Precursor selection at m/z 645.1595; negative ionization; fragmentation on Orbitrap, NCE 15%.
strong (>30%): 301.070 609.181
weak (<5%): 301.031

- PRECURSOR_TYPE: [M+Cl]-
- Candidate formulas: C28H34O15 (+0.5 ppm), C27H35ClF4N2O5S (+1.6 ppm), C23H44Cl2N2O8S2 (-2.5 ppm), C19H31FN10O10S (-4.7 ppm); 448 CHNOPSFCl formulas within 5 ppm
- Deduce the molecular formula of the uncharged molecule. C28H34O15
- Compound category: Flavonoid glycosides
- Can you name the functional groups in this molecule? ketone; phenol; alcohol; methoxy; glycoside; benzene ring
- Any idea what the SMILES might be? COc1ccc(C2CC(=O)c3c(O)cc(OC4OC(COC5OC(C)C(O)C(O)C5O)C(O)C(O)C4O)cc3O2)cc1O
- Identify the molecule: hesperidin
